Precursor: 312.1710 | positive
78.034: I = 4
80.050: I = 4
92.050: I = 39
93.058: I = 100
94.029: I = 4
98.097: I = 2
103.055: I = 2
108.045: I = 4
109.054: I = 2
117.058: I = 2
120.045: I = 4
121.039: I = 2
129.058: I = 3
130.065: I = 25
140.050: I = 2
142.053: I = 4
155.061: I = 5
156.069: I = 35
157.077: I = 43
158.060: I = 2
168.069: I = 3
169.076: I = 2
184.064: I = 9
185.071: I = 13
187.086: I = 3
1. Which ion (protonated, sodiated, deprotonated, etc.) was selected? [M+H]+
2. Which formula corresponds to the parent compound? C18H21N3O2
3. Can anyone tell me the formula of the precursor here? C18H22N3O2+
4. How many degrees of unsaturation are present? 10
5. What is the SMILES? O=C(NC1CCCCC1)c1ncccc1OCc1ccncc1
6. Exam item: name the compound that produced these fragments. N-cyclohexyl-3-[(pyridin-4-yl)methoxy]pyridine-2-carboxamide
7. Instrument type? Bruker timsTOF Pro 2
8. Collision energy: 60 eV
9. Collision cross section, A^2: 184.0
